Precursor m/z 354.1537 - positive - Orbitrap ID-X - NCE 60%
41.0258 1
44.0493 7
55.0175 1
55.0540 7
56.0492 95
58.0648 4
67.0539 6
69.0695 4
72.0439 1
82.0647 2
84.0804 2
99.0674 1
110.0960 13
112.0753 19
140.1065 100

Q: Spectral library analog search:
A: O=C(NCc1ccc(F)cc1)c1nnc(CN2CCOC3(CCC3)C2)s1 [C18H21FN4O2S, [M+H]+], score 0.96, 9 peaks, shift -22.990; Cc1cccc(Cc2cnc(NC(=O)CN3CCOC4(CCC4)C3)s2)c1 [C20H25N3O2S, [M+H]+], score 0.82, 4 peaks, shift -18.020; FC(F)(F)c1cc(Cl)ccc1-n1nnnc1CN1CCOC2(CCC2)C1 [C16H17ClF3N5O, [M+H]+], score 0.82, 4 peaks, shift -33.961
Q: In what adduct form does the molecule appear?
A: [M+H]+
Q: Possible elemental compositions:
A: C11H24N5O6P (0.0 ppm), C16H18F3N5O (+0.2 ppm), C17H23NO7 (-2.9 ppm), C12H20N9O2P (-3.8 ppm); 29 CHNOPSFCl formulas within 5 ppm
Q: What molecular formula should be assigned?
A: C16H18F3N5O
Q: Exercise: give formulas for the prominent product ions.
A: 140.1065 C8H14NO+, 112.0753 C6H10NO+, 110.0960 C7H12N+, 56.0492 C3H6N+, 44.0493 C2H6N+
Q: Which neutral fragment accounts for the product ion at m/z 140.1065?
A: C8H5F3N4
Q: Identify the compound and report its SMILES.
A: FC(F)(F)c1ccc(-n2nnnc2CN2CCOC3(CCC3)C2)cc1
